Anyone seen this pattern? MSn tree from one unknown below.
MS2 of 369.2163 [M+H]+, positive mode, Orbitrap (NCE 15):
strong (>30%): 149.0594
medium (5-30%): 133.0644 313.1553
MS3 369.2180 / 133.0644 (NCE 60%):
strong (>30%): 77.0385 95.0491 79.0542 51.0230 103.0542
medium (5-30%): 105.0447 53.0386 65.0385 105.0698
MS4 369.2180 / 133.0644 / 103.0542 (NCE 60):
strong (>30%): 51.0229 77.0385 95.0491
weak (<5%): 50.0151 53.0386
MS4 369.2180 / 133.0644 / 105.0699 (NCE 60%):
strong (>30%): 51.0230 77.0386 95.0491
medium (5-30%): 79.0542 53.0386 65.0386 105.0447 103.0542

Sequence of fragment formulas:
C22H29N2O3+, minus C13H20N2O2 gives C9H9O+, minus CH2O gives C8H7+
C22H29N2O3+, minus C13H20N2O2 gives C9H9O+, minus CO gives C8H9+
1. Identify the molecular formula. C22H28N2O3
2. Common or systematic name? Methoxyfenozide
3. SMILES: c1c(C)cc(C)cc1C(=O)N(NC(=O)c1cccc(OC)c1C)C(C)(C)C
